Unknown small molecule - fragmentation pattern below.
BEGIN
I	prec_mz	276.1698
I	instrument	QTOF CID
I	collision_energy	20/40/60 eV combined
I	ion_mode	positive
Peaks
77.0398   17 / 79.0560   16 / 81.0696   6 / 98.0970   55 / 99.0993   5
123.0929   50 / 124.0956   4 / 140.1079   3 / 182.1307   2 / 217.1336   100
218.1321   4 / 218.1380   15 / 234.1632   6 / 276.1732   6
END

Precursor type [M+H]+; M(neutral) = 276.1698 - 1.0073 = 275.1625 Da.
Elemental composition C15H21N3O2 (-3.1 ppm, RDBE 7), picked from 10 formulas within 10 ppm.
Subformula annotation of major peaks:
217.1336 C13H17N2O+, loss of C2H5NO
123.0929 C7H11N2+, loss of C8H11NO2
98.0970 C6H12N+, loss of C9H10N2O2
79.0560 C6H7+, loss of C9H15N3O2
77.0398 C6H5+, loss of C9H17N3O2
Result: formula C15H21N3O2, SMILES C1(c2nc(C3(NC(C)=O)CCCCC3)no2)CC=CC1
